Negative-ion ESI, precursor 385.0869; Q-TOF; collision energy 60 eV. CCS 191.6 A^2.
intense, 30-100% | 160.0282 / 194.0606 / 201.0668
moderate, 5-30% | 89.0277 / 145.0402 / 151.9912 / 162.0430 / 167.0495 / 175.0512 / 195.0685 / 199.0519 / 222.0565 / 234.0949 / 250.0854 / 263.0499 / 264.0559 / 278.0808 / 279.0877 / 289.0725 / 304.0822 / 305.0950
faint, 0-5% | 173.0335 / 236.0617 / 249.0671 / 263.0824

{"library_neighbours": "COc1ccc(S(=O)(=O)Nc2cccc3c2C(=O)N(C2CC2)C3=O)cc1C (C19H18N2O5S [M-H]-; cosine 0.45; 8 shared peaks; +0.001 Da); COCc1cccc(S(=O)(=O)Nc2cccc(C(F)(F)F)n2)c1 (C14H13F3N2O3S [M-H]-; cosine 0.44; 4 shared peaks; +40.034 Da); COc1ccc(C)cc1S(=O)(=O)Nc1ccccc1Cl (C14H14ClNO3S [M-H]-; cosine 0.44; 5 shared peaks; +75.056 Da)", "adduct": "[M-H]-", "formula": "C19H18N2O5S", "smiles": "COc1ccc(S(=O)(=O)Nc2cccc3c2C(=O)N(C2CC2)C3=O)c(C)c1", "name": "N-(2-cyclopropyl-1,3-dioxo-2,3-dihydro-1H-isoindol-4-yl)-4-methoxy-2-methylbenzene-1-sulfonamide"}
